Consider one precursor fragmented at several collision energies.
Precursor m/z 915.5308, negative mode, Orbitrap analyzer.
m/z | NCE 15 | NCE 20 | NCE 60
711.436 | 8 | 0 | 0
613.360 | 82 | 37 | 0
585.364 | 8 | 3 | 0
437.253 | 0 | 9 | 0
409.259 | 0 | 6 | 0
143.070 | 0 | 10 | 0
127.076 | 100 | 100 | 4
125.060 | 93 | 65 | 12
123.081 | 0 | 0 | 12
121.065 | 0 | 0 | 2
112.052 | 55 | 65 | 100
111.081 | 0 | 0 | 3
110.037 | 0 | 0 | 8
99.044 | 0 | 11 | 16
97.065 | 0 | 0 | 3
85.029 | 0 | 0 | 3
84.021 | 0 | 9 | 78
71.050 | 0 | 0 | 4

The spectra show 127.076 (C7H11O2-) as the strongest signal at low energy, with 112.052 (C6H8O2-) taking its place at high energy.
1. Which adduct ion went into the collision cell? [M-H]-
2. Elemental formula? C47H80O17
3. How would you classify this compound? Organic oxygen compounds / Organooxygen compounds
4. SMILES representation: COC1CC(OC2CC(C3OC(C)(O)C(C)CC3C)OC2C2(C)CCC(C3(C)CCC4(CC(O)C(C)C(C(C)C5OC(O)(CC(=O)O)C(C)C(OC)C5OC)O4)O3)O2)OC(C)C1OC
5. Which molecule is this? Maduramicin
6. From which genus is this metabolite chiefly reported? Actinomadura
